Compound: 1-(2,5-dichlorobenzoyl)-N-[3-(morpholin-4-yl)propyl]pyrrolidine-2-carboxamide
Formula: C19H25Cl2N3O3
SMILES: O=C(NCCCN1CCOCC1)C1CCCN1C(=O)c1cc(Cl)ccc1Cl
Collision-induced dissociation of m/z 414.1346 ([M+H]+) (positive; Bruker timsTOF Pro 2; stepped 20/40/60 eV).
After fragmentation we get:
# INTENSE (above 30% of base peak)
414.135 [C19H26Cl2N3O3+], 242.014 [C11H10Cl2NO+], 172.956 [C7H3Cl2O+]
# MODERATE (5-30%)
327.066 [C15H17Cl2N2O2+]
# FAINT (below 5%)
144.961 [C6H3Cl2+], 128.108 [C7H14NO+]
